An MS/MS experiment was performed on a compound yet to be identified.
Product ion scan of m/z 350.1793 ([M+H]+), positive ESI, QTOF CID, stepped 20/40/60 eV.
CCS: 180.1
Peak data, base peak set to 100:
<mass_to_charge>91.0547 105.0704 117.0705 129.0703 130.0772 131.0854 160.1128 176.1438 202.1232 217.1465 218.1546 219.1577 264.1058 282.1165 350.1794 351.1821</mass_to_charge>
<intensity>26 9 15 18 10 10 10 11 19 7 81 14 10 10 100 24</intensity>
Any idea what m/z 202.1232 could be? C13H16NO+
For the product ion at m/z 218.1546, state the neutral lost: C5H8O2S
MolecularFormula: C19H27NO3S
Structure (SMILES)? C1CC(c2ccccc2)CCN(C(=O)CS(=O)(=O)C2CCCC2)C1
